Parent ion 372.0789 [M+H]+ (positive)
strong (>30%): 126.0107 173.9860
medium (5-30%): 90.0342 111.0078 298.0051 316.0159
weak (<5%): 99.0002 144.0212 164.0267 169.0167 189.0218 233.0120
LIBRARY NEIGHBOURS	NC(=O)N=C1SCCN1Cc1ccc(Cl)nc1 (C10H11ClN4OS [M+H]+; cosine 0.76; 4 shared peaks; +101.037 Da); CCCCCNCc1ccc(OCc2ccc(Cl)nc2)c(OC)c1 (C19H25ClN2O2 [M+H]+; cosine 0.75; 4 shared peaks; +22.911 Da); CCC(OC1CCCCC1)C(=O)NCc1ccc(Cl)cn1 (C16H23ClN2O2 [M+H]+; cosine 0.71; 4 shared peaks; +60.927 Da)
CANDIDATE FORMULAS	C15H18ClN3O4S (+2.6 ppm), C21H10F5N (-4.6 ppm), C8H18ClF3N5O4P (-5.6 ppm); 142 CHNOPSFCl formulas within 10 ppm
FORMULA	C15H18ClN3O4S
FRAGMENTS	316.0159 C11H11ClN3O4S+, 298.0051 C11H9ClN3O3S+, 173.9860 C5H4NO4S+, 126.0107 C6H5ClN+, 90.0342 C6H4N+
NEUTRAL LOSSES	C4H8 (butene) to 316.0159
RDBE	8
SMILES	CC(C)(C)NS(=O)(=O)c1ccc(C(=O)NCc2ncccc2Cl)o1
INSTRUMENT	Bruker timsTOF Pro 2
COLLISION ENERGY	40 eV
CCS	191.7
